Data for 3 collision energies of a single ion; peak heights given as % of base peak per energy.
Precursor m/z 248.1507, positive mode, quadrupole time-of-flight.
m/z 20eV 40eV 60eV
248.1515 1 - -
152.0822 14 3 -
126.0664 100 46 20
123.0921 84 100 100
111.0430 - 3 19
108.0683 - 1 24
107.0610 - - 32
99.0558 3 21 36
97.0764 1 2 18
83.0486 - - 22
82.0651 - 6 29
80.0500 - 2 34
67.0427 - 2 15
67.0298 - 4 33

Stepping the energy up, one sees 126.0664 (C5H8N3O+) lose its lead to 123.0921 (C7H11N2+).
Which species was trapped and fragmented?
[M+H]+
Label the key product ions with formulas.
152.0822 C7H10N3O+, 126.0664 C5H8N3O+, 123.0921 C7H11N2+, 111.0430 C4H5N3O+, 108.0683 C6H8N2+, 107.0610 C6H7N2+, 97.0764 C5H9N2+, 80.0500 C5H6N+
Composition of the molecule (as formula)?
C12H17N5O
Any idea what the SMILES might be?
n1cnc(OC)cc1NC(C)c1cn(C)nc1C
Q: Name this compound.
N-[1-(1,3-dimethyl-1H-pyrazol-4-yl)ethyl]-6-methoxypyrimidin-4-amine
